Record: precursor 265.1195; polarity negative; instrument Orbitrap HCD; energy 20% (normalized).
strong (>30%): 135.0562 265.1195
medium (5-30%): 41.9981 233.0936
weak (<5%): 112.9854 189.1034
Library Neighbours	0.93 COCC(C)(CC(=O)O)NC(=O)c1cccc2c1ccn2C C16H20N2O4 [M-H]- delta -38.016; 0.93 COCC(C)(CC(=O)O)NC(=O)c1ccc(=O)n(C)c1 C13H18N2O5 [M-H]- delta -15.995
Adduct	[M-H]-
Candidate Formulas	C13H18N2O4 (+0.4 ppm), C11H20F2N2OS (+1.3 ppm), C10H19FN2O5 (-3.8 ppm), C7H19N6O3P (+4.3 ppm); 7 CHNOPSFCl formulas within 5 ppm
Formula	C13H18N2O4
Fragments	233.0936 C12H13N2O3-, 135.0562 C7H7N2O-, 41.9981 CNO-
Diagnostic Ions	41.9981 = cyanate
Groups	carboxylic acid, amide, methoxy, pyridine
Smiles	COCC(C)(CC(=O)O)NC(=O)c1cccc(C)n1
